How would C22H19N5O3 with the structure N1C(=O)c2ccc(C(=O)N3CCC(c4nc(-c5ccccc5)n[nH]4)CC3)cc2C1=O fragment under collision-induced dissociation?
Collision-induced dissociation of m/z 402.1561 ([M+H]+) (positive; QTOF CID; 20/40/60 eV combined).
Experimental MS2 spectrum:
# above 30% of base peak
174.020 [C9H4NO3+],402.157 [C22H20N5O3+],103.019 [C7H3O+]
# 5-30%
146.024 [C8H4NO2+],227.130 [C13H15N4+]
# below 5%
75.024 [C6H3+],172.088 [C10H10N3+],212.119 [C13H14N3+]
